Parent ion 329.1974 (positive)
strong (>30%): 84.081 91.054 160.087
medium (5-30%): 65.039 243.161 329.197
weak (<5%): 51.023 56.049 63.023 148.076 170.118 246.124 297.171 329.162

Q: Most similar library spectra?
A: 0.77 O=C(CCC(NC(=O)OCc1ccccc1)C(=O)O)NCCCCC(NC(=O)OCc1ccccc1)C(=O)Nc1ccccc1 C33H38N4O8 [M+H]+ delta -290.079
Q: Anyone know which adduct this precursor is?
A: [M+H]+
Q: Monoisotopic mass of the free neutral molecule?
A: 328.1899
Q: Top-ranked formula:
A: C18H24N4O2
Q: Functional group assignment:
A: amide, methoxy, benzene ring, piperidine
Q: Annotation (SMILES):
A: COCCC(=O)N1CCCCC1c1nncn1Cc1ccccc1
Q: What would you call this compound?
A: 1-[2-(4-BENZYL-4H-1,2,4-TRIAZOL-3-YL)PIPERIDIN-1-YL]-3-METHOXYPROPAN-1-ONE
Q: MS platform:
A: Orbitrap ID-X, MSn scans merged into one pseudo-MS2
Q: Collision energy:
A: merged NCE 20/30/40/60
